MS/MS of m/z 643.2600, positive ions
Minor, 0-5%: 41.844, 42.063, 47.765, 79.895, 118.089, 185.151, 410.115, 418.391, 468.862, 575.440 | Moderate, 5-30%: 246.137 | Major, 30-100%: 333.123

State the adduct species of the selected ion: [2M+Na]+
Which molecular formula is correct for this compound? C15H22N2O3S
Notes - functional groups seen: amide; methoxy; pyrrolidine; thiophene
Propose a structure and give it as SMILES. CCCC1(COC)CCCN1C(=O)c1cc(C(N)=O)cs1
What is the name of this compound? 5-[2-(methoxymethyl)-2-propylpyrrolidine-1-carbonyl]thiophene-3-carboxamide
Instrument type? Bruker timsTOF Pro 2
Energy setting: 60 eV
Collision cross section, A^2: 238.5
